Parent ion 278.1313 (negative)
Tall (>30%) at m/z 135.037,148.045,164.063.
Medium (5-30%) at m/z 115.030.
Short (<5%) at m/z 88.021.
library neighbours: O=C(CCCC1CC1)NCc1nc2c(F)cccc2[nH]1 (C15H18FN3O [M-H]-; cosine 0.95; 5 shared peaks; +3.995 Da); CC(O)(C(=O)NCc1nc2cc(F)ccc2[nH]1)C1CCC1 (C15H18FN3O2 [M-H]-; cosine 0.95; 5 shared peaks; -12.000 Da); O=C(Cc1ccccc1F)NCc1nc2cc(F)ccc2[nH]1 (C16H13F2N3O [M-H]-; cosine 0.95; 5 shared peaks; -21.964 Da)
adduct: [M-H]-
candidate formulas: C14H18FN3O2 (+1.0 ppm), C9H19ClFN7 (+4.0 ppm), C9H21N5O3S (+7.4 ppm); 14 CHNOPSFCl formulas within 10 ppm
formula: C14H18FN3O2
fragments: 164.063 C8H7FN3-; 148.045 C8H5FN2-; 135.037 C7H4FN2-; 115.030 C7H3N2-
rdbe: 7
smiles: COC(C)(C)CC(=O)NCc1nc2c(F)cccc2[nH]1
name: N-[(4-fluoro-1H-1,3-benzodiazol-2-yl)methyl]-3-methoxy-3-methylbutanamide
instrument: Bruker timsTOF Pro 2
collision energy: 60 eV
ccs: 168.6
